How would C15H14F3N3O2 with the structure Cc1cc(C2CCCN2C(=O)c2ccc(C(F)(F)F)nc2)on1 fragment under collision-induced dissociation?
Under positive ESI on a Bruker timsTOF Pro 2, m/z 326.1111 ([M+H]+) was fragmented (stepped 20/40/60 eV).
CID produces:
174.016 100
146.022 86
326.111 62
136.076 34
243.074 14
285.084 13
126.015 11
96.025 9
306.105 7
108.081 7
128.031 5
176.031 4
135.092 4
127.023 4
93.058 3
151.087 3
CCS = 167.0
